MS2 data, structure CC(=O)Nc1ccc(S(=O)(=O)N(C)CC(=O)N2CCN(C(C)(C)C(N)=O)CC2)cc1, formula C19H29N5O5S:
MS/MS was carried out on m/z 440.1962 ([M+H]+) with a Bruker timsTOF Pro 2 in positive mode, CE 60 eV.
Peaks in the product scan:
pk 84.081 4 C5H10N+ | pk 92.050 6 C6H6N+ | pk 93.034 13 C6H5O+ | pk 98.061 4 C5H8NO+ | pk 98.097 3 C6H12N+
pk 108.045 38 C6H6NO+ | pk 111.092 8 C6H11N2+ | pk 126.116 4 C7H14N2+ | pk 127.088 4 C6H11N2O+ | pk 127.124 14 C7H15N2+
pk 134.061 100 C8H8NO+ | pk 139.087 4 C7H11N2O+ | pk 150.056 9 | pk 156.012 11 C6H6NO2S+ | pk 162.067 9 C8H8N3O+
pk 198.023 96 C8H8NO3S+ | pk 395.176 5 C18H27N4O4S+
